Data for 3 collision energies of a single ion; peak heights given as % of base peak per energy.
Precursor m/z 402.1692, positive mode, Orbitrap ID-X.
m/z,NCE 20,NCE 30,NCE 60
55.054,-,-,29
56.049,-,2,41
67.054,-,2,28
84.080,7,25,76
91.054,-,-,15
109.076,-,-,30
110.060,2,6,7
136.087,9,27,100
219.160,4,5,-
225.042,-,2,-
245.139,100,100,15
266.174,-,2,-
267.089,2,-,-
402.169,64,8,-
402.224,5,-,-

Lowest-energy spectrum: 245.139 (C13H17N4O+) on top. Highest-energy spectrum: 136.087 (C7H10N3+) on top.
ADDUCT	[M+H]+
FRAGMENTS	245.139 C13H17N4O+, 136.087 C7H10N3+, 109.076 C6H9N2+, 91.054 C7H7+, 84.080 C5H10N+, 67.054 C5H7+, 56.049 C3H6N+, 55.054 C4H7+
FORMULA	C20H24ClN5O2
NAME	N-(5-Chloro-2-methoxyphenyl)-4-[cyclopropyl(pyrimidin-4-yl)amino]piperidine-1-carboxamide
SMILES	COc1ccc(Cl)cc1NC(=O)N1CCC(N(c2ccncn2)C2CC2)CC1
